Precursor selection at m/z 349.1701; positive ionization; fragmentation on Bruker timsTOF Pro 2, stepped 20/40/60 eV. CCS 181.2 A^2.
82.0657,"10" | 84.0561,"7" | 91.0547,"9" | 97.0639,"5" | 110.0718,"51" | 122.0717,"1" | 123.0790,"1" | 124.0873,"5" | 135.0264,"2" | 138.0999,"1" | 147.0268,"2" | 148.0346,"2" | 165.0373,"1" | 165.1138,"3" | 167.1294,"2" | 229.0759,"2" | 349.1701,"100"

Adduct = [M+H]+
Neutral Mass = 348.1620
Formula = C17H24N4O2S
Fragments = 124.0873 C6H10N3+, 110.0718 C5H8N3+, 91.0547 C7H7+, 84.0561 C3H6N3+, 82.0657 C5H8N+
Diagnostic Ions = 91.0547 = benzyl/tropylium
Smiles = CC(C)c1ccccc1S(=O)(=O)N1CCC(c2nncn2C)CC1
